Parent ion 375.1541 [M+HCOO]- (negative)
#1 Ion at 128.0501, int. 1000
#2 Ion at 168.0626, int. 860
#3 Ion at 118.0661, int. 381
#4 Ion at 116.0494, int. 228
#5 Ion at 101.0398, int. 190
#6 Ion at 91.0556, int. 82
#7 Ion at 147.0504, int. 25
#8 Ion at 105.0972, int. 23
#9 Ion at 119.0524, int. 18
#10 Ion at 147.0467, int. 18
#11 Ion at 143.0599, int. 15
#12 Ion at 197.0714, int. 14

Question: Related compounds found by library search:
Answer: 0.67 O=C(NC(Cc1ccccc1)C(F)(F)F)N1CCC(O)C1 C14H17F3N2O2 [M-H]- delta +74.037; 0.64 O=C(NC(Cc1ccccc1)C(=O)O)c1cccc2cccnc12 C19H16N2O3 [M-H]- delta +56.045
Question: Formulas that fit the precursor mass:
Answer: C16H21F3N2O2 (+1.2 ppm), C10H23FN4O7 (+2.5 ppm), C14H20F6N2 (+8.6 ppm), C13H25F3N2O2S (-9.0 ppm); 46 CHNOPSFCl formulas within 10 ppm
Question: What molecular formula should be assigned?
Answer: C16H21F3N2O2
Question: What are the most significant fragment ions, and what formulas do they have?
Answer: 168.0626 C9H8F2N-; 128.0501 C9H6N-; 118.0661 C8H8N-; 116.0494 C8H6N-; 101.0398 C8H5-; 91.0556 C7H7-
Question: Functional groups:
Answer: alcohol, urea, benzene ring, trifluoromethyl
Question: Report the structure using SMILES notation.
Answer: CC1(C)C(O)CC1NC(=O)NC(Cc1ccccc1)C(F)(F)F
Question: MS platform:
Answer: Bruker timsTOF Pro 2
Question: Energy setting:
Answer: 60 eV
Question: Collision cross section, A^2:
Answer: 180.7
